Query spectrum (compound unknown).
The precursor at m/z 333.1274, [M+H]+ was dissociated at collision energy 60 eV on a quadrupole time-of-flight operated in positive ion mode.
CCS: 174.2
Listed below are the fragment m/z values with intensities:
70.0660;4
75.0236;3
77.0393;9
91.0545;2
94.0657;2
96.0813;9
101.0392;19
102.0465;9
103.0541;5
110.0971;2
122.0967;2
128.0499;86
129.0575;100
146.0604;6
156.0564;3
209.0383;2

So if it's [M+H]+, the molecule itself is 333.1274 - 1.0073 = 332.1201 Da.
Searched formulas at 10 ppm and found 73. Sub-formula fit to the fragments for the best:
C15H14F2N6O +1.2 ppm, 100%
C17H20N2O3S +2.0 ppm, 100%
C18H13FN6 +4.7 ppm, 100%
Spectrum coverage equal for C17H20N2O3S and C18H13FN6. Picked C17H20N2O3S, +2.0 ppm, RDBE 9.
Consistent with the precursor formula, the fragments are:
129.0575 C9H7N+, loss of C8H14NO3S
128.0499 C9H6N+, loss of C8H15NO3S
96.0813 C6H10N+, loss of C11H11NO3S
77.0393 C6H5+, loss of C11H16N2O3S; phenyl
70.0660 C4H8N+, loss of C13H13NO3S; pyrrolinium (proline/pyrrolidine immonium)
Substructure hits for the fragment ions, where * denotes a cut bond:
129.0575 *c1cccc2ccncc12
128.0499 *c1cccc2ccncc12
70.0660 *C1CCCN1*
Annotated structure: 8-{[2-(oxolan-2-yl)pyrrolidin-1-yl]sulfonyl}isoquinoline (C17H20N2O3S), O=S(=O)(c1cccc2ccncc12)N1CCCC1C1CCCO1
